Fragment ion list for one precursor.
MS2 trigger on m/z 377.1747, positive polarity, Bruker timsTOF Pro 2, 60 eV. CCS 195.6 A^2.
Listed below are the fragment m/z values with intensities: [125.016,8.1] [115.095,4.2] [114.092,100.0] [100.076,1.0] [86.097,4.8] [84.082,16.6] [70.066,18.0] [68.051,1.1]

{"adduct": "[M+H]+", "precursor_ion": "C19H26ClN4O2+", "fragments": "125.016 C7H6Cl+; 114.092 C6H12NO+; 86.097 C5H12N+; 84.082 C5H10N+; 70.066 C4H8N+", "diagnostic_ions": "125.016 = chlorobenzyl", "formula": "C19H25ClN4O2", "rdbe": "9", "groups": "amide; tertiary amine; benzene ring; morpholine; pyrazole; aryl chloride", "smiles": "CC(C)(C(=O)Nc1cnn(CCN2CCOCC2)c1)c1ccccc1Cl"}
